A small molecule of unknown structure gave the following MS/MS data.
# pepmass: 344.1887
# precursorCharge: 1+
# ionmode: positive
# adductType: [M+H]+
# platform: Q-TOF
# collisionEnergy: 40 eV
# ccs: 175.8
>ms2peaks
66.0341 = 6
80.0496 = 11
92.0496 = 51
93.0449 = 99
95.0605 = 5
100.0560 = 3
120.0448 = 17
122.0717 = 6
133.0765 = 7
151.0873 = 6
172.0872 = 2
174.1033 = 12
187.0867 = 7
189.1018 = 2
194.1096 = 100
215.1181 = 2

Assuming [M+H]+, what neutral mass results? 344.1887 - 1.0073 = 343.1814 Da.
formula_candidates=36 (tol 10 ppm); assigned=C18H22FN5O; error=+1.7 ppm; rdbe=10
Subformula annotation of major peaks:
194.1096 C10H13FN3+, loss of C8H10N2O
187.0867 C11H11N2O+, loss of C7H12FN3
133.0765 C8H9N2+, loss of C10H14FN3O
120.0448 C7H6NO+, loss of C11H17FN4
93.0449 C5H5N2+, loss of C13H18FN3O
92.0496 C6H6N+, loss of C12H17FN4O
80.0496 C5H6N+, loss of C13H17FN4O
Answer: N-{[(2S,4S)-4-fluoro-1-[(pyrimidin-5-yl)methyl]pyrrolidin-2-yl]methyl}-N,3-dimethylpyridine-2-carboxamide; C18H22FN5O; Cc1cccnc1C(=O)N(C)CC1CC(F)CN1Cc1cncnc1
